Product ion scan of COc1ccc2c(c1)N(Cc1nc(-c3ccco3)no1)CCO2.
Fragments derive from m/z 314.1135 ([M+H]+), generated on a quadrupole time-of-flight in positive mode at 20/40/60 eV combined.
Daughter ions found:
peak_mz	314.114	286.119	193.098	178.087	165.078	163.063	150.055	138.057	137.060	135.032	123.045	107.037	95.049	94.029
rel_int	7	4	6	100	13	3	35	2	4	20	7	6	4	3
label	C16H16N3O4+	C15H16N3O3+	-	C10H12NO2+	C9H11NO2+	C9H9NO2+	C8H8NO2+	C7H8NO2+	C8H9O2+	C7H5NO2+	C7H7O2+	C6H5NO+	C6H7O+	-
Ion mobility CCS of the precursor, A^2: 169.7
